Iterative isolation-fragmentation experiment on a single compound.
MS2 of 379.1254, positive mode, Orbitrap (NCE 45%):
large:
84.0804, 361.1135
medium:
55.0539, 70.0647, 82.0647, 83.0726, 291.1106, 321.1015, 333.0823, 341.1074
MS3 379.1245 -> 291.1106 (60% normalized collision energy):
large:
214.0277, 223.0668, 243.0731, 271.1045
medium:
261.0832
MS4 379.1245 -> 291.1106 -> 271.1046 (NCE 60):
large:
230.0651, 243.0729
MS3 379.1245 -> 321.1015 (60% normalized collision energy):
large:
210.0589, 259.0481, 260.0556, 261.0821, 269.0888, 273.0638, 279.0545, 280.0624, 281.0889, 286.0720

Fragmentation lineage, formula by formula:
C17H17F6N2O+ -(CH3F3O)-> C16H14F3N2+ -(FH)-> C16H13F2N2+
C17H17F6N2O+ -(F2H4O)-> C17H13F4N2+
Adduct: [M+H]+
Formula: C17H16F6N2O
Class: Quinolines and derivatives / 4-quinolinemethanols
Smiles: OC(c1cc(C(F)(F)F)nc2c(C(F)(F)F)cccc12)C1CCCCN1
Name: mefloquine
